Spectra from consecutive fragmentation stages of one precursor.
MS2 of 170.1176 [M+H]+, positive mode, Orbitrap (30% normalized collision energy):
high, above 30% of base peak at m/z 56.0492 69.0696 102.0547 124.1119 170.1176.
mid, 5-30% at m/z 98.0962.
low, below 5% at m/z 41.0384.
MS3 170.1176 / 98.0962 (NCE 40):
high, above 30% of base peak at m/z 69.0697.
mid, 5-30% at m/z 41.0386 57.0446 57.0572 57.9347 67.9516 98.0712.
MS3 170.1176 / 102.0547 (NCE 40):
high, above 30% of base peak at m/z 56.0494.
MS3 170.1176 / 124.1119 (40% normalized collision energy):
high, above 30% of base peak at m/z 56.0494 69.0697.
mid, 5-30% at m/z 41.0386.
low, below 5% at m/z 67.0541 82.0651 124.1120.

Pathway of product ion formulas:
C9H16NO2+, minus C3H4O2 gives C6H12N+
C9H16NO2+, minus C5H8 gives C4H8NO2+
C9H16NO2+, minus CH2O2 gives C8H14N+
Q: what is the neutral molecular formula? C9H15NO2
Enter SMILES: O=C(O)C1CCN1C1CCCC1
